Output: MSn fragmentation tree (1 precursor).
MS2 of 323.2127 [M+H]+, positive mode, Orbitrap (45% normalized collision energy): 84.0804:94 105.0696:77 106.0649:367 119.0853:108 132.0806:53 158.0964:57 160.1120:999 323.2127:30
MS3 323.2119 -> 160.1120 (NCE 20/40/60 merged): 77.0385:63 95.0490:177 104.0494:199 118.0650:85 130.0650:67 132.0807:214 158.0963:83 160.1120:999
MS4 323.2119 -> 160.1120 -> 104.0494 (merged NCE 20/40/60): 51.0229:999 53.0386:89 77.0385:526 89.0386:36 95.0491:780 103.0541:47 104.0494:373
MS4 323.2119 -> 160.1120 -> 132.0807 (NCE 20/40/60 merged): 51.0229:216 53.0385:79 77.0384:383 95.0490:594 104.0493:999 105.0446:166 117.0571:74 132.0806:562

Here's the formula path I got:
C21H27N2O+ -(C10H13NO)-> C11H14N+ -(C4H8)-> C7H6N+
C21H27N2O+ -(C10H13NO)-> C11H14N+ -(C2H4)-> C9H10N+
MolecularFormula: C21H26N2O. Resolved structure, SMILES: Cc1ccccc1CCC(=O)NCC1CCCN1c1ccccc1.
